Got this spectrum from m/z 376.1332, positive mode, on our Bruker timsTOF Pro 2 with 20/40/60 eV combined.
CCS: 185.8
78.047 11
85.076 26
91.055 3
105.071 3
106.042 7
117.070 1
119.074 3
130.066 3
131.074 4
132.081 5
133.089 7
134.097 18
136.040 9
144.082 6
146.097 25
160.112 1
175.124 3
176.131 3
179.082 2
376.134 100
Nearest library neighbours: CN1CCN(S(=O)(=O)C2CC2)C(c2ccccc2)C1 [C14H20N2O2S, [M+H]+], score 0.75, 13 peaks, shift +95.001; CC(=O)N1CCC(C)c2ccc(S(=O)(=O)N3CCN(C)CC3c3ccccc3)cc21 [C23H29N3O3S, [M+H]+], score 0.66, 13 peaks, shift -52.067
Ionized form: [M+H]+
What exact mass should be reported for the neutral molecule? 375.1253
Which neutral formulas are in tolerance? C18H21N3O4S (+1.7 ppm), C17H23ClFNO5 (+2.8 ppm), C13H25ClF2N3O3P (-8.2 ppm); 104 CHNOPSFCl formulas within 10 ppm
Elemental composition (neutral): C18H21N3O4S
Q: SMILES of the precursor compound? [N+](=O)([O-])c1ccc(CS(=O)(=O)N2CCN(C)CC2c2ccccc2)cc1
